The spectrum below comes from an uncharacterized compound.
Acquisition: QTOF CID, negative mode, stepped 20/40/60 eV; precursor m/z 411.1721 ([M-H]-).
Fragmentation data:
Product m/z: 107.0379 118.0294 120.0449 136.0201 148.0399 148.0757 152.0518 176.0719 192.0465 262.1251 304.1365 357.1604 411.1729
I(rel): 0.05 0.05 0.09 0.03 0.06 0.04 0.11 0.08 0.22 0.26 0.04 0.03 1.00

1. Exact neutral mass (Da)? 412.1798
2. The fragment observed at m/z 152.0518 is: C8H7FNO-
3. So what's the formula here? C23H25FN2O4
4. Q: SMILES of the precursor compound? CC(NC(=O)CN1C(=O)CCOc2ccccc21)c1ccc(OCC2CC2)c(F)c1
